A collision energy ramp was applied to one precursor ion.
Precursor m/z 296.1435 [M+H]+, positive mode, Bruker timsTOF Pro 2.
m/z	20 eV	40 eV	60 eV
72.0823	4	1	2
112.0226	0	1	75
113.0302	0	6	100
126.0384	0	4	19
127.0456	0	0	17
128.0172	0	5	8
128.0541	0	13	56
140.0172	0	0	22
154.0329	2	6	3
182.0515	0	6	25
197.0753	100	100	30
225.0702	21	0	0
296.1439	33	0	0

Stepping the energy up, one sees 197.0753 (C9H13N2OS+) lose its lead to 113.0302 (C5H7NS+).
Question: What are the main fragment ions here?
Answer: 225.0702 C10H13N2O2S+, 197.0753 C9H13N2OS+, 182.0515 C8H10N2OS+, 140.0172 C6H6NOS+, 128.0541 C6H10NS+, 127.0456 C6H9NS+, 126.0384 C6H8NS+, 113.0302 C5H7NS+
Question: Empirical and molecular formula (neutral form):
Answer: C14H21N3O2S
Question: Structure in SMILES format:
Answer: CC(NC(=O)c1cnc(C(C)C)s1)C(=O)N1CCCC1
Question: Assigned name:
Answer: N-[(2S)-1-oxo-1-(pyrrolidin-1-yl)propan-2-yl]-2-(propan-2-yl)-1,3-thiazole-5-carboxamide
